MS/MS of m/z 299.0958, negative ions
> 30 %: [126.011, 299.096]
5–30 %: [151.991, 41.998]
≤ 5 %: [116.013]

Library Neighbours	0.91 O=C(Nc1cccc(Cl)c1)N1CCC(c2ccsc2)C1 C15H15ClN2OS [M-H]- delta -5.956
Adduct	[M-H]-
Candidate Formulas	C17H17ClN2O (+0.5 ppm), C7H15ClF2N8O (+1.8 ppm), C9H21ClN4O3S (+2.6 ppm); 20 CHNOPSFCl formulas within 5 ppm
Formula	C17H17ClN2O
Groups	urea, benzene ring, pyrrolidine, aryl chloride
Smiles	C1(c2ccccc2)CCN(C(=O)Nc2ccc(Cl)cc2)C1
Instrument	Orbitrap ID-X
Collision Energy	merged NCE 20/30/60
